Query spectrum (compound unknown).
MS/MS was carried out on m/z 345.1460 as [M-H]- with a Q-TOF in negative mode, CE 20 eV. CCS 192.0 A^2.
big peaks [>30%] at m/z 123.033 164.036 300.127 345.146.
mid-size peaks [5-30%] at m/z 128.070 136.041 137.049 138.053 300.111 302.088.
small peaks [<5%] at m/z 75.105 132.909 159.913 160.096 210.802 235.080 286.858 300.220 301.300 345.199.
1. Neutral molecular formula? C18H22N2O5
2. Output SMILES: COc1ccc(OC(C)C)c(NC(=O)C(C)NC(=O)c2ccoc2)c1
3. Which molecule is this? 2-[(furan-3-yl)formamido]-N-[5-methoxy-2-(propan-2-yloxy)phenyl]propanamide
